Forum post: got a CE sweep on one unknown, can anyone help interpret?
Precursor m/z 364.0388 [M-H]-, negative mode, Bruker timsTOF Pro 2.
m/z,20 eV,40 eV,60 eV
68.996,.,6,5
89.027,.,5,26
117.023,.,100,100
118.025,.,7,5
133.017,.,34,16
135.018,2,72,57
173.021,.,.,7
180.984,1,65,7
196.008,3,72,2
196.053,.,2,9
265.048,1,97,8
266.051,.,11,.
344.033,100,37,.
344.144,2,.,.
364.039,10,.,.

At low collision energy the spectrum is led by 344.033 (C13H9F3N3O3S-); at high energy, 117.023 (C7H3NO-) takes over.
Question: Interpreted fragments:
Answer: 344.033 C13H9F3N3O3S-; 196.008 C8H6NO3S-; 180.984 C7H3NO3S-; 135.018 C4H2F3N2-; 117.023 C7H3NO-; 89.027 C6H3N-
Question: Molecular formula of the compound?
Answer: C13H11F4N3O3S
Question: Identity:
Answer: N-(2-fluoro-5-methanesulfonylphenyl)-2-[3-(trifluoromethyl)-1H-pyrazol-1-yl]acetamide
Question: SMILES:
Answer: c1(NC(=O)Cn2ccc(C(F)(F)F)n2)cc(S(C)(=O)=O)ccc1F
